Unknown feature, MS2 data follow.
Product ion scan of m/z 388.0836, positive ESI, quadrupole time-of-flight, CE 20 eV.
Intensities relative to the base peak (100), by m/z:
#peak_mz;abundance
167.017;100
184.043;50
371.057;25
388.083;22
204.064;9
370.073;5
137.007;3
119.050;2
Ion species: [M+H]+
What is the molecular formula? C17H16F3NO4S
Q: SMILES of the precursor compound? C1OCCc2sc(C(=O)NC(CO)c3ccccc3OC(F)(F)F)cc21
